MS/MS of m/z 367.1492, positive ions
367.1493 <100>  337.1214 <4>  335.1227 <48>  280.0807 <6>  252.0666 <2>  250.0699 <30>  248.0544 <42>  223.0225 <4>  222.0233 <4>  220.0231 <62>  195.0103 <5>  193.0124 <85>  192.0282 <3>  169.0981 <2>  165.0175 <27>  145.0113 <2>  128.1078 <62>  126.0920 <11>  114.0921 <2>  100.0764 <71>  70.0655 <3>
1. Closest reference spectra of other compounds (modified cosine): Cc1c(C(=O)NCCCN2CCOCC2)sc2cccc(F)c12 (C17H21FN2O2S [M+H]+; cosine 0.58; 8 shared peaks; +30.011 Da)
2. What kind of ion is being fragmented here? [M+H]+
3. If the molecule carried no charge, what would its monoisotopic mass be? 366.1413
4. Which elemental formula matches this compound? C18H23FN2O3S
5. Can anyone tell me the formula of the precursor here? C18H24FN2O3S+
6. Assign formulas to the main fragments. 335.1227 C17H20FN2O2S+; 220.0231 C11H7FNOS+; 193.0124 C10H6FOS+; 128.1078 C7H14NO+; 100.0764 C5H10NO+
7. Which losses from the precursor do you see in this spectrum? CH4O (methanol) to 335.1227
8. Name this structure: 4-fluoro-3-(methoxymethyl)-N-[3-(morpholin-4-yl)propyl]-1-benzothiophene-2-carboxamide
9. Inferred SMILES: COCc1c(C(=O)NCCCN2CCOCC2)sc2cccc(F)c12
10. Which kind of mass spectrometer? Bruker timsTOF Pro 2
11. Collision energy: 20/40/60 eV combined
12. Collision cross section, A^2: 183.4
